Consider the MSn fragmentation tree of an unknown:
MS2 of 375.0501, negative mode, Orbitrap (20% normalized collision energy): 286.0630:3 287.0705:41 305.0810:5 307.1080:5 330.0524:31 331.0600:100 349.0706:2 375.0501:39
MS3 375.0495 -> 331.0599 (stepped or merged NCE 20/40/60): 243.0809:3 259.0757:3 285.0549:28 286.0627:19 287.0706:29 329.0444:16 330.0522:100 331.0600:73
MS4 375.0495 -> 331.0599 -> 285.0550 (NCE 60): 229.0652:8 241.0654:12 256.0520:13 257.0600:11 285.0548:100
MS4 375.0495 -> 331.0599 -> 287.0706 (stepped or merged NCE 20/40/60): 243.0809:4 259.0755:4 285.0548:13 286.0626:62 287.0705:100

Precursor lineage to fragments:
C21H11O7- -(CO2)-> C20H11O5- -(CH2O2)-> C19H9O3-
C21H11O7- -(CO2)-> C20H11O5- -(CO2)-> C19H11O3-
Adduct: [M-H]-
Formula: C21H12O7
Class: 1-benzopyrans
Smiles: O=C(O)c1ccc2c(c1)C1(OC2=O)c2ccc(O)cc2Oc2cc(O)ccc21
Name: 6-Carboxyfluorescein
